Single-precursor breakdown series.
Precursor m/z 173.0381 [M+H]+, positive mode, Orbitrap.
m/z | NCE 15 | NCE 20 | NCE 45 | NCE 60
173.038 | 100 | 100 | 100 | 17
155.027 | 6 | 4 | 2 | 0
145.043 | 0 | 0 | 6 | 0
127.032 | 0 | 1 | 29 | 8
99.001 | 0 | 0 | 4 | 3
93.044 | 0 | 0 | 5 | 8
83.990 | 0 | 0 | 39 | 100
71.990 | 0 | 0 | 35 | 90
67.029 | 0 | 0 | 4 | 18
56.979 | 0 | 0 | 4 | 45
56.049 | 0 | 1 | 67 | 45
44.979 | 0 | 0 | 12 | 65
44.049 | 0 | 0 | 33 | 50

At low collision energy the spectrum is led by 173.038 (C6H9N2O2S+); at high energy, 83.990 (C3H2NS+) takes over.
Fragments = 127.032 C5H7N2S+, 83.990 C3H2NS+, 44.049 C2H6N+
Formula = C6H8N2O2S
Smiles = C(=O)(O)c1csc(NCC)n1
